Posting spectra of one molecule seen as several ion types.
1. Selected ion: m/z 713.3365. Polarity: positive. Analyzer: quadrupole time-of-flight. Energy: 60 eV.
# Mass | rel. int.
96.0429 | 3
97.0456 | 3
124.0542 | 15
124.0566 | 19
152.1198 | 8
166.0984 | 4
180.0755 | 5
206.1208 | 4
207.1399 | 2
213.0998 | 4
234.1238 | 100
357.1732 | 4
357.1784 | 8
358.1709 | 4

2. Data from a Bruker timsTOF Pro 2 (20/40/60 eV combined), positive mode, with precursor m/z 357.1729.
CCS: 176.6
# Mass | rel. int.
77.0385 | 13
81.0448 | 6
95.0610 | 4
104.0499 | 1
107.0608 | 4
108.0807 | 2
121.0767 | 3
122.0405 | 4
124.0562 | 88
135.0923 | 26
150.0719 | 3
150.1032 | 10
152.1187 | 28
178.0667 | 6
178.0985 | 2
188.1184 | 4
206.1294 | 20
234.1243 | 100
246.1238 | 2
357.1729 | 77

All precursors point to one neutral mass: 356.1646 from 713.3365 as [2M+H]+; 356.1656 from 357.1729 as [M+H]+.
- Chemical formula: C19H21FN4O2
- Fragment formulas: from the [2M+H]+ precursor, 234.1238 C12H16N3O2+; 124.0542 C7H7FN+
- Candidate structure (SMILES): O=C(C1CC(=O)N(c2ccccc2F)C1)N1CCC(c2ccn[nH]2)CC1
